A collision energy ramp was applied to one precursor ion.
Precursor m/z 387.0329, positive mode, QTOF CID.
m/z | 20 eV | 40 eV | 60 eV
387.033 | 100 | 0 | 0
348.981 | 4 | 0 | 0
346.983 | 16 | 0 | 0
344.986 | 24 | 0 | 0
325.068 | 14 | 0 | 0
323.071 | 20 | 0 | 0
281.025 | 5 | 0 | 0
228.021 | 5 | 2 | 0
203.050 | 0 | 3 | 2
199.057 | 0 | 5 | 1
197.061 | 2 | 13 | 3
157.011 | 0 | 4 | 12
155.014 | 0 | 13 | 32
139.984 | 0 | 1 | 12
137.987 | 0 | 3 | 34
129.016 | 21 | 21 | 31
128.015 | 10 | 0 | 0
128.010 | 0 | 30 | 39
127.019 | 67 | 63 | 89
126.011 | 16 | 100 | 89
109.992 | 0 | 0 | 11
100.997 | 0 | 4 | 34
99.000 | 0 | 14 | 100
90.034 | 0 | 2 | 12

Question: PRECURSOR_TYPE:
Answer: [M+H]+
Question: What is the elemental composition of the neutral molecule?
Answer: C16H16Cl2N2O3S
Question: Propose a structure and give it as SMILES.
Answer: CC(C)NC(=O)c1ccc(Cl)c(S(=O)(=O)Nc2ccc(Cl)cc2)c1
